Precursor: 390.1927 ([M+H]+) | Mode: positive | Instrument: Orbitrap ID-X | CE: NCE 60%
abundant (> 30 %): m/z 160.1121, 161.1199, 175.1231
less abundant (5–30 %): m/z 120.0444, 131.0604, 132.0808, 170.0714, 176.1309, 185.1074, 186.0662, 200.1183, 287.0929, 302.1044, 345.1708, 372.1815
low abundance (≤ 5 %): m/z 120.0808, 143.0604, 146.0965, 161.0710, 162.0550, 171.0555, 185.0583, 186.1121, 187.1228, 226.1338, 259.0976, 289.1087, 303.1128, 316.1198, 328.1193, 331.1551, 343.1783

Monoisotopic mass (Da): 389.1852
Formula, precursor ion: C22H24N5O2+
Which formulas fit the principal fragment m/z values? 175.1231 C11H15N2+, 161.1199 C11H15N+, 160.1121 C11H14N+
Write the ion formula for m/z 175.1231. C11H15N2+
Lost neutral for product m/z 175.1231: C11H9N3O2
Formula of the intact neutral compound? C22H23N5O2
double_bond_equivalents: 14
Functional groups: carboxylic acid, aniline nitrogen, benzene ring, piperidine, pyrimidine
Output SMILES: O=C(O)c1ccccc1Nc1ccnc(Nc2ccc(N3CCCCC3)cc2)n1
